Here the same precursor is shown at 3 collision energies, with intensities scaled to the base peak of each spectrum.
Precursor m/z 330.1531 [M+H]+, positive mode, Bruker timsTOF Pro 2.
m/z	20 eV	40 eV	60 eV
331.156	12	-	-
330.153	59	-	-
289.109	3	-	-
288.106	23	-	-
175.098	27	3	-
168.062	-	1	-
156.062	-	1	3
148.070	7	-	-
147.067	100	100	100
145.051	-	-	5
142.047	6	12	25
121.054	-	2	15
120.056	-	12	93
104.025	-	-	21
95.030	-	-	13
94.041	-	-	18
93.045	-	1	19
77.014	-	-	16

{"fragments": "288.106 C14H12F2N5+, 175.098 C9H11N4+, 147.067 C7H7N4+, 142.047 C7H6F2N+, 120.056 C6H6N3+, 104.025 C5H2N3+, 95.030 C6H4F+, 94.041 C4H4N3+", "formula": "C17H17F2N5", "smiles": "CC1CCN(c2ccc(F)cc2F)CCN1c1cnc(C#N)cn1"}
